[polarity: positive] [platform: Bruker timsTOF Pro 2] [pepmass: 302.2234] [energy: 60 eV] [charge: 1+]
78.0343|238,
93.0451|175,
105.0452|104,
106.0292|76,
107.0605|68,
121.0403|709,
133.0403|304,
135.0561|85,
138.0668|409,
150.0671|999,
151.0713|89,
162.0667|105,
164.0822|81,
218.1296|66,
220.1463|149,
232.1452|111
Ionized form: [M+H]+. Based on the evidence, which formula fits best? C18H27N3O. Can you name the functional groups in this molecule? amide, aniline nitrogen, pyridine. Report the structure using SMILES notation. C1CCCCN(c2ccc(C(=O)NC3CCCCC3)cn2)C1.
